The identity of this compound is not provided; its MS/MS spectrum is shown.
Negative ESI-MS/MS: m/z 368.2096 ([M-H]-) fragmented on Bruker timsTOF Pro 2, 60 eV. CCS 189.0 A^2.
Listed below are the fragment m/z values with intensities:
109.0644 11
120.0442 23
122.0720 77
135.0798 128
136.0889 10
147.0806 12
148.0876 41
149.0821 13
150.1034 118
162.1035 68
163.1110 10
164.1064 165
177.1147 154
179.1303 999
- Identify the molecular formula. C20H27N5O2
- Can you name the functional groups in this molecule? amide; benzene ring; piperidine
- SMILES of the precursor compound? CCc1nc(C2CCN(C(=O)CC(C)NC(=O)c3ccccc3)CC2)n[nH]1
- Exam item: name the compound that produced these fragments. N-{4-[4-(5-ethyl-1H-1,2,4-triazol-3-yl)piperidin-1-yl]-4-oxobutan-2-yl}benzamide
